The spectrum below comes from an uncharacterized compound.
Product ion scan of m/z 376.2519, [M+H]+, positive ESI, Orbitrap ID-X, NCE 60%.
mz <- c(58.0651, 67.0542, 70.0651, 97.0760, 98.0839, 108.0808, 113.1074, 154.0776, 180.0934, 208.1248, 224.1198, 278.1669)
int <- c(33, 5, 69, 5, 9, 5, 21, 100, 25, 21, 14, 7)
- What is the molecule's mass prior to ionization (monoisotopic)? 375.2434
- Which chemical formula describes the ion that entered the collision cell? C20H31FN5O+
- Which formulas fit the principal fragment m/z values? 154.0776 C7H9FN3+; 70.0651 C4H8N+; 58.0651 C3H8N+
- Which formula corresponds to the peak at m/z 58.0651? C3H8N+
- Product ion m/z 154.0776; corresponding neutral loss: C13H22N2O
- Molecular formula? C20H30FN5O
- Degrees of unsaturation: 8
- Which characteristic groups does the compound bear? tertiary amine, piperidine, piperazine, pyrimidine, aryl fluoride, alkyne
- Which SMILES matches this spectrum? CCc1ncnc(N2CCC(OCC#CCN3CCN(C)CC3)CC2)c1F
